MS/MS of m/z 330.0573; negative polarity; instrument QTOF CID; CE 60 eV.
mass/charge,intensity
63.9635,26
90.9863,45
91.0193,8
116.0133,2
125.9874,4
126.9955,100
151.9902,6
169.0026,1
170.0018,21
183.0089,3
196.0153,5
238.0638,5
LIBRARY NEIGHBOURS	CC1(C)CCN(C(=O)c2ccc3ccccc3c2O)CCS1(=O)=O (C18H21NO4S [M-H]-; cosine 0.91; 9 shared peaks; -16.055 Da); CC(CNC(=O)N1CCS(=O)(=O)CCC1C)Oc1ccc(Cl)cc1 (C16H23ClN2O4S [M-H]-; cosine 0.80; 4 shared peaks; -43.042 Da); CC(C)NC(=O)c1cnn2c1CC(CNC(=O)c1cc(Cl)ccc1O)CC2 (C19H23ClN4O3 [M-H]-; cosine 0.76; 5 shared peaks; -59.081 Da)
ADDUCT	[M-H]-
CANDIDATE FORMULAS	C14H18ClNO4S (+0.2 ppm), C13H10FN7OS (-1.8 ppm), C9H19Cl2N5O2S (+2.8 ppm), C18H7F2N5 (-7.2 ppm); 79 CHNOPSFCl formulas within 10 ppm
FORMULA	C14H18ClNO4S
PRECURSOR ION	C14H17ClNO4S-
RDBE	6
SMILES	CC1(C)CCN(C(=O)c2cc(Cl)ccc2O)CCS1(=O)=O
